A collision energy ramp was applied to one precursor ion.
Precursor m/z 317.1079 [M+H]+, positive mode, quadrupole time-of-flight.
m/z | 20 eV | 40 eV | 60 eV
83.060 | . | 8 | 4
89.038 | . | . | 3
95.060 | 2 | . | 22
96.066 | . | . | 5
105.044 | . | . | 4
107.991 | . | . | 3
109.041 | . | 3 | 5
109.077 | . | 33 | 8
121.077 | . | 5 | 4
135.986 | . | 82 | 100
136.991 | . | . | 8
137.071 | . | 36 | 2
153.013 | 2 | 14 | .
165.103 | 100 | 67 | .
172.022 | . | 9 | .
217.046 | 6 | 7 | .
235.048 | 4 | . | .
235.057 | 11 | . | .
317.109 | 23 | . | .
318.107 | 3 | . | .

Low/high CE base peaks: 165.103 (C9H13N2O+) / 135.986 (C6H2NOS+).
FRAGMENTS	165.103 C9H13N2O+; 153.013 C6H5N2OS+; 137.071 C7H9N2O+; 135.986 C6H2NOS+; 109.077 C6H9N2+; 95.060 C5H7N2+
FORMULA	C15H16N4O2S
SMILES	Cn1cc(C2OCCCC2NC(=O)c2sccc2C#N)cn1
